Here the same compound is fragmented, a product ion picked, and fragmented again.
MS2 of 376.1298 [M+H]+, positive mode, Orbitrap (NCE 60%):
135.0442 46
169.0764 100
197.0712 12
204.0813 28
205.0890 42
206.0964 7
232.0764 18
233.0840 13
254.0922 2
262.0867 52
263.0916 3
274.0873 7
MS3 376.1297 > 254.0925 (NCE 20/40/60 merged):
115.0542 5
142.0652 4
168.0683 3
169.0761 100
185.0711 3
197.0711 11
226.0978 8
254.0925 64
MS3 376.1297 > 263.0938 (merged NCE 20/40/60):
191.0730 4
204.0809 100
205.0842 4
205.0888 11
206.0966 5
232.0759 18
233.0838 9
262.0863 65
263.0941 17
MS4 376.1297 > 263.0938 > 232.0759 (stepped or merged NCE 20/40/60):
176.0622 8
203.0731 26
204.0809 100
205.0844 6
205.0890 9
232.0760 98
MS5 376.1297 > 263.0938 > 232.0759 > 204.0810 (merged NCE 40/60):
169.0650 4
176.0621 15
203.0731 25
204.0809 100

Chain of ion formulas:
C21H18N3O4+ -(C7H6O2)-> C14H12N3O2+
C21H18N3O4+ -(C4H5N2O2)-> C17H13NO2+ -(CH3O)-> C16H10NO+ -(CO)-> C15H10N+
{"formula": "C21H17N3O4", "class": "Pyridoindoles", "name": "Nortadalafil", "smiles": "c12ccc(C3c4[nH]c5ccccc5c4CC4C(=O)NCC(=O)N43)cc1OCO2"}
